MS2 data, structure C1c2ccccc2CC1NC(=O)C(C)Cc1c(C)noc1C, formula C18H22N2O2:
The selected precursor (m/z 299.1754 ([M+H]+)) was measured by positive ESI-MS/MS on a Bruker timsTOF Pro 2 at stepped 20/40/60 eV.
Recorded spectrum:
Abundant [above 30% of base peak] at m/z 115.0553; 117.0709; 299.1763.
Less abundant [5-30%] at m/z 91.0552; 110.0611; 134.0973; 138.0922; 166.0870; 183.1136.
Low abundance [below 5%] at m/z 96.0818; 124.0764.
